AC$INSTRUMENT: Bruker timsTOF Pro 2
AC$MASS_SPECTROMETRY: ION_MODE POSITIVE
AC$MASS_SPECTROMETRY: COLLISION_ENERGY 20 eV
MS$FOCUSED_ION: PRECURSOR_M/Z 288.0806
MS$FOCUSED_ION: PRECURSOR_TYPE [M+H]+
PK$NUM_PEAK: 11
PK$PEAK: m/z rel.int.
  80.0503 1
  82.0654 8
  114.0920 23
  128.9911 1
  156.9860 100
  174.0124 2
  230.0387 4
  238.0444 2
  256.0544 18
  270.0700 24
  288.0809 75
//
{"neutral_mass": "287.0724", "fragments": "270.0700 C13H14ClFNO2+, 256.0544 C12H12ClFNO2+, 230.0387 C10H10ClFNO2+, 156.9860 C7H3ClFO+, 114.0920 C6H12NO+, 82.0654 C5H8N+", "formula": "C13H15ClFNO3", "rdbe": "6", "groups": "amide; alcohol; methoxy; benzene ring; pyrrolidine; aryl fluoride; aryl chloride", "smiles": "COC1CC(CO)N(C(=O)c2cccc(F)c2Cl)C1", "name": "[(2S,4R)-1-(2-chloro-3-fluorobenzoyl)-4-methoxypyrrolidin-2-yl]methanol"}
